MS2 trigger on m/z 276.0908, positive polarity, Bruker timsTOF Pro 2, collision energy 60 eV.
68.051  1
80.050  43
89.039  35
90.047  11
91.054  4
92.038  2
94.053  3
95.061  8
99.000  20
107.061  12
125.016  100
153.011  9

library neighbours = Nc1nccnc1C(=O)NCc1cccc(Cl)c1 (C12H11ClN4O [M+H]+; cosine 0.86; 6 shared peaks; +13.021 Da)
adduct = [M+H]+
neutral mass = 275.0825
formula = C14H14ClN3O
fragments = 153.011 C8H6ClO+, 125.016 C7H6Cl+, 107.061 C6H7N2+, 95.061 C5H7N2+, 91.054 C7H7+, 90.047 C7H6+, 89.039 C7H5+, 80.050 C5H6N+
smiles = Cc1ccc(Cl)cc1C(=O)N1CCc2nc[nH]c2C1
